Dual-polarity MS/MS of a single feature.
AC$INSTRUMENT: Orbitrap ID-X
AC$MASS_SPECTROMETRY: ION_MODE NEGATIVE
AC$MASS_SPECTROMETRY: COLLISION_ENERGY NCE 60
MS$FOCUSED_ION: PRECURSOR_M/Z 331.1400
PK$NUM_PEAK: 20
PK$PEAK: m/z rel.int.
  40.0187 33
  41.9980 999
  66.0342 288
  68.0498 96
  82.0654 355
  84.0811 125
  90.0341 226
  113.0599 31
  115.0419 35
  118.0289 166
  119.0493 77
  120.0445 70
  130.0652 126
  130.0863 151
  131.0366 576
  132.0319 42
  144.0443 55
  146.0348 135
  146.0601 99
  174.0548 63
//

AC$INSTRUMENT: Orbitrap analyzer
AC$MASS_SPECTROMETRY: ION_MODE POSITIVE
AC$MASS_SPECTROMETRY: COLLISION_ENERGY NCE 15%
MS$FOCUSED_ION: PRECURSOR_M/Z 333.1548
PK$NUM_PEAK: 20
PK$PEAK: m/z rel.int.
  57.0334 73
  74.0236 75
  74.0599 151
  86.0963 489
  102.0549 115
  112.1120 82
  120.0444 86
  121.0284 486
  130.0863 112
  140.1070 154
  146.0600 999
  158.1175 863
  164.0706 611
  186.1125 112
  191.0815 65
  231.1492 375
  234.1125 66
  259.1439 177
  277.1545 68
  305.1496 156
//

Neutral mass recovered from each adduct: 332.1473 from 331.1400 as [M-H]-, 332.1475 from 333.1548 as [M+H]+.
FORMULA	C16H20N4O4
FRAGMENTS	from the [M+H]+ precursor, 158.1175 C8H16NO2+; 140.1070 C8H14NO+; 121.0284 C7H5O2+; 86.0963 C5H12N+; 74.0599 C3H8NO+
SMILES	O=C(NC(CC(C)C)C(=O)O)C(C)n1nnc2ccccc2c1=O
